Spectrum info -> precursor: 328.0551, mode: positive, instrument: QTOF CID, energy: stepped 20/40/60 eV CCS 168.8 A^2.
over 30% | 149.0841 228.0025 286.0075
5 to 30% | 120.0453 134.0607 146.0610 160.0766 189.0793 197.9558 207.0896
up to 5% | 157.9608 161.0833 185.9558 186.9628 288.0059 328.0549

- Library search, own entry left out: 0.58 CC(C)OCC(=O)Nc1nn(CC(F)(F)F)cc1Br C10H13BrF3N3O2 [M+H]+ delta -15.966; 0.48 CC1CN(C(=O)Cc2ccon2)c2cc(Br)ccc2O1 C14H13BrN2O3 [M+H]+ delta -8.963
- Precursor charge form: [M+H]+
- Which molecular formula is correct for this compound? C14H18BrNO3
- What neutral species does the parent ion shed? C3H6 (propene) to 286.0075
- Identify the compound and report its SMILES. O=C(COC(C)C)N1CC(C)Oc2cc(Br)ccc21
